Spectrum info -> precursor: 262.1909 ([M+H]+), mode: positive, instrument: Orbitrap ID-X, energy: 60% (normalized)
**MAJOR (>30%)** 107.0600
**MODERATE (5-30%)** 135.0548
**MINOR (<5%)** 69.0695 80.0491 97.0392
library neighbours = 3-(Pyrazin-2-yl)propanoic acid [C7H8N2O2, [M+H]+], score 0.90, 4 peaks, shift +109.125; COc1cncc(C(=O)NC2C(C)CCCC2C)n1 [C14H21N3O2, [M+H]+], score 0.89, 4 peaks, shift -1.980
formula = C15H23N3O
fragments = 135.0548 C7H7N2O+, 107.0600 C6H7N2+
groups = amide; pyrrolidine; pyrimidine
smiles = CC(C)CC1CCCN1C(=O)CCc1ncccn1
